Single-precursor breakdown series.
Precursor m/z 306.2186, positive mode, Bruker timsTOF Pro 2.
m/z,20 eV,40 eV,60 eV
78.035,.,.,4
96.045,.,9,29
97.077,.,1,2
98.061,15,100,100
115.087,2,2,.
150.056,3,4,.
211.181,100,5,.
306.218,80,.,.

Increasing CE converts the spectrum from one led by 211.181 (C12H23N2O+) to one led by 98.061 (C5H8NO+).
ADDUCT: [M+H]+
FRAGMENTS: 211.181 C12H23N2O+; 98.061 C5H8NO+; 96.045 C5H6NO+
FORMULA: C17H27N3O2
NAME: N-[2-(cycloheptylamino)ethyl]-3-(2-oxo-1,2-dihydropyridin-1-yl)propanamide
SMILES: O=C(CCn1ccccc1=O)NCCNC1CCCCCC1
